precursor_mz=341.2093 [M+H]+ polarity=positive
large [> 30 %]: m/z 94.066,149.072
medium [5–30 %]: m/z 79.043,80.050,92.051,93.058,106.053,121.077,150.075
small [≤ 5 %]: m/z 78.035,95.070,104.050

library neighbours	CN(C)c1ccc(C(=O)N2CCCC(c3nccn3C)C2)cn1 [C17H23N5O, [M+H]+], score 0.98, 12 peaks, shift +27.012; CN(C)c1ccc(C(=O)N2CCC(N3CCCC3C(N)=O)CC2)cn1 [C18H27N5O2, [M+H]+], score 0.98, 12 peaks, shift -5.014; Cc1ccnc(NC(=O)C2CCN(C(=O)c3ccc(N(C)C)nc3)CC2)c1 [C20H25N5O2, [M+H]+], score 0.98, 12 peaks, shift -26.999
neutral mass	340.2012
candidate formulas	C18H24N6O (+2.5 ppm), C22H28O3 (-5.4 ppm), C13H30FN4O3P (-5.7 ppm); 33 CHNOPSFCl formulas within 10 ppm
formula	C18H24N6O
fragments	149.072 C8H9N2O+, 121.077 C7H9N2+, 106.053 C6H6N2+, 94.066 C6H8N+, 79.043 C5H5N+
smiles	C1CC(Nc2ccc(C)nn2)CCN1C(=O)c1ccc(N(C)C)nc1
instrument	Bruker timsTOF Pro 2
collision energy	60 eV
ccs	186.1
